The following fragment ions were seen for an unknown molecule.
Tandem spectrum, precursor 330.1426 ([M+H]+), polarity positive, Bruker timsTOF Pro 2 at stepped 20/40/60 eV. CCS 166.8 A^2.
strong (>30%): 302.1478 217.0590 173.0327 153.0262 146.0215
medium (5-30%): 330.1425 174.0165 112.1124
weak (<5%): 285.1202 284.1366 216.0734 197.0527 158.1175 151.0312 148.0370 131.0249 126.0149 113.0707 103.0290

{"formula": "C15H18F3N3O2", "smiles": "CC(C)CC1C(=O)NCCN1C(=O)c1ncccc1C(F)(F)F", "name": "3-(2-methylpropyl)-4-[3-(trifluoromethyl)pyridine-2-carbonyl]piperazin-2-one"}
